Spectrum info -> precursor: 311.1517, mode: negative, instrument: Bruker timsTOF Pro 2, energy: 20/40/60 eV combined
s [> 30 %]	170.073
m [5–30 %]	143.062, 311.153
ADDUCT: [M-H]-
CANDIDATE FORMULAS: C17H20N4O2 (+1.1 ppm), C16H25ClN2O2 (-4.7 ppm), C10H17FN10O (+6.1 ppm), C11H25ClN4O4 (+8.1 ppm); 31 CHNOPSFCl formulas within 10 ppm
FORMULA: C17H20N4O2
PRECURSOR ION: C17H19N4O2-
FRAGMENTS: 170.073 C10H8N3-
SMILES: O=C(Nc1cnc(-c2ccccc2)nc1)NC1CCCOCC1
